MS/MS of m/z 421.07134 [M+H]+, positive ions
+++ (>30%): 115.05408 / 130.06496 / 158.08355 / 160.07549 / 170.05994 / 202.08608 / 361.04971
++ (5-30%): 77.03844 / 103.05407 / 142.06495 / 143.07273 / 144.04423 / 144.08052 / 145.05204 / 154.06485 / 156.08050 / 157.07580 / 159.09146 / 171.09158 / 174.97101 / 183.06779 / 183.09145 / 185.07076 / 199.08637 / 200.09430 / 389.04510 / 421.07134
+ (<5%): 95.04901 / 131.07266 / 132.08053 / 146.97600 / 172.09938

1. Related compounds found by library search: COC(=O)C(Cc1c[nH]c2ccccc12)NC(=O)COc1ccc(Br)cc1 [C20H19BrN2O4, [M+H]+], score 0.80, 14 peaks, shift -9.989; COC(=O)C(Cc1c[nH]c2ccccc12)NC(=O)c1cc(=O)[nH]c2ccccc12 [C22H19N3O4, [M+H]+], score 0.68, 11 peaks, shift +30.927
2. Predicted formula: C20H18Cl2N2O4
3. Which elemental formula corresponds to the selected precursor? C20H19Cl2N2O4+
4. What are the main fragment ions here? 361.04971 C18H15Cl2N2O2+; 202.08608 C12H12NO2+; 158.08355 C10H10N2+; 130.06496 C9H8N+; 115.05408 C9H7+
5. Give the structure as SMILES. COC(=O)C(Cc1c[nH]c2ccccc12)NC(=O)COc1ccc(Cl)cc1Cl
6. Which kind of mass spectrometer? Orbitrap ID-X, MSn scans merged into one pseudo-MS2
7. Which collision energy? NCE 15/20/40/60 merged
